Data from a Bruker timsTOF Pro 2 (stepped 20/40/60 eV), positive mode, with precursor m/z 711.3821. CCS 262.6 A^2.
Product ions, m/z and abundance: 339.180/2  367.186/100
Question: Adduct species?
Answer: [2M+Na]+
Question: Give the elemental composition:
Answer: C17H24N6O2
Question: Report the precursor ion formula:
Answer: C34H48N12NaO4+
Question: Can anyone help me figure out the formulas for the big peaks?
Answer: 367.186 C17H24N6NaO2+
Question: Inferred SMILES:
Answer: CCc1nnc(C23CCCC2CN(C(=O)c2c(C)nnn2CC)C3)o1
